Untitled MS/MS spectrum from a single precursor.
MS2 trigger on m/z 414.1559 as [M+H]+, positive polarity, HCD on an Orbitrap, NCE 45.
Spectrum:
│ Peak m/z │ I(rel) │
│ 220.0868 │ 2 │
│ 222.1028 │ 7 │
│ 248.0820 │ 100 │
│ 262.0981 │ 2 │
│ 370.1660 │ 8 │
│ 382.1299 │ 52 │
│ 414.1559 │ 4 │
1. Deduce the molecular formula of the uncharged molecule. C23H19N5O3
2. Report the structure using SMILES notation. COC(=O)Nc1ccc(NC(=O)c2cn(-c3ccccc3)nc2-c2cccnc2)cc1
